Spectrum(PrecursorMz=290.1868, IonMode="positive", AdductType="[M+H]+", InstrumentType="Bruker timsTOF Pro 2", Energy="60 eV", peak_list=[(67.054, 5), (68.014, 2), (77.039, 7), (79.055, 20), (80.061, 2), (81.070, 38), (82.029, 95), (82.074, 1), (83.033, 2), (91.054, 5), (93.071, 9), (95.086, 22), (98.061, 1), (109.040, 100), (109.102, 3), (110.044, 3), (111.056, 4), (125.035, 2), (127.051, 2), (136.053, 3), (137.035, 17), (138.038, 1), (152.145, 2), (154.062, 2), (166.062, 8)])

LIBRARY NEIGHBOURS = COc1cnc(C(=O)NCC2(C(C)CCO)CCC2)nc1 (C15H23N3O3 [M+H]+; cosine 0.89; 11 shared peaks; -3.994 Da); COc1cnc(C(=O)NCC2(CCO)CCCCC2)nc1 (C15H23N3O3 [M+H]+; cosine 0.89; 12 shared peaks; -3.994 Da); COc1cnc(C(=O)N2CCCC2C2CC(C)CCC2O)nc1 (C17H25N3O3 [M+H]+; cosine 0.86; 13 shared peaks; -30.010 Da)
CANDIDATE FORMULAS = C9H23N9S (-0.7 ppm), C16H23N3O2 (+1.7 ppm), C15H28ClNO2 (-4.6 ppm), C11H24ClN7 (+4.7 ppm), C11H23F4N3O (+6.2 ppm); 9 CHNOPSFCl formulas within 10 ppm
FORMULA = C16H23N3O2
FRAGMENTS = 166.062 C7H8N3O2+; 137.035 C6H5N2O2+; 109.040 C5H5N2O+; 95.086 C7H11+; 93.071 C7H9+; 82.029 C4H4NO+; 81.070 C6H9+; 79.055 C6H7+
SMILES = COc1cc(C(=O)N2CCC3(CCCCC3)CC2)ncn1
